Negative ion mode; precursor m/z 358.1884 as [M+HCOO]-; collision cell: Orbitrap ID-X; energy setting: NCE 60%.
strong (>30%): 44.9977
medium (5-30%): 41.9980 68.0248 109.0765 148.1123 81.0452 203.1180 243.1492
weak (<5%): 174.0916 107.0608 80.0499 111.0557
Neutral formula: C17H23N5O. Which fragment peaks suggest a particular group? 41.9980 = cyanate. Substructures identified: urea; benzene ring. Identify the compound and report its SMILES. CC(C)(C)c1ccc(NC(=O)N2CC(Cn3ccnn3)C2)cc1.
